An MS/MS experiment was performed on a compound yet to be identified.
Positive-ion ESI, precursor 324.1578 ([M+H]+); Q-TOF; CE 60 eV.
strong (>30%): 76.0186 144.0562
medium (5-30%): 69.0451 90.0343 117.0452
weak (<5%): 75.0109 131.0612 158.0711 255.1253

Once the [M+H]+ adduct is accounted for, M = 324.1578 - 1.0073 = 323.1505 Da.
Of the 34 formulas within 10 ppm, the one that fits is C16H17N7O (+3.3 ppm, RDBE 12).
Fragment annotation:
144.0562 C8H6N3+, loss of C8H12N4O
117.0452 C7H5N2+, loss of C9H13N5O
90.0343 C6H4N+, loss of C10H14N6O
76.0186 C5H2N+, loss of C11H16N6O
69.0451 C3H5N2+, loss of C13H13N5O
Which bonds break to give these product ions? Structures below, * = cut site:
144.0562 *c1cc(-n2cccn2)ccn1
76.0186 *c1ccnc(*)c1
69.0451 *n1cccn1
We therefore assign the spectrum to O=C(c1cc(-n2cccn2)ccn1)N1CCCC1Cn1ccnn1, a compound of formula C16H17N7O.
Some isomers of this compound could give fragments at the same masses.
